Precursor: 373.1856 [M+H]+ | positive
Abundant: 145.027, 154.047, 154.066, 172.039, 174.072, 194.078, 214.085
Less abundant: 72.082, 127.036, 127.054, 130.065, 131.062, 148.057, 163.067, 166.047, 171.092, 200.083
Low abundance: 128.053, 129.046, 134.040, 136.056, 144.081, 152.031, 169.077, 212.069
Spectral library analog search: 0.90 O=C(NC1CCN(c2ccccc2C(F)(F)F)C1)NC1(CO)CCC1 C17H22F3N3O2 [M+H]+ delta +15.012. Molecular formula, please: C17H23F3N4O2. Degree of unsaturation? 7. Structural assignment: CCCC(NC(N)=O)C(=O)NC1CCN(c2ccccc2C(F)(F)F)C1. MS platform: Bruker timsTOF Pro 2. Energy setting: 60 eV. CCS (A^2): 182.5.
